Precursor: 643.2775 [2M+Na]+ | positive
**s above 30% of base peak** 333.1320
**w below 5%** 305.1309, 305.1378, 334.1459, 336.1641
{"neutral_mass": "310.1430", "formula": "C17H18N4O2", "name": "N-[(2,4-dimethoxyphenyl)methyl]-N-methylpyrido[2,3-b]pyrazin-6-amine", "smiles": "COc1ccc(CN(C)c2ccc3nccnc3n2)c(OC)c1", "instrument": "Bruker timsTOF Pro 2", "collision_energy": "20 eV", "ccs": "233.1"}
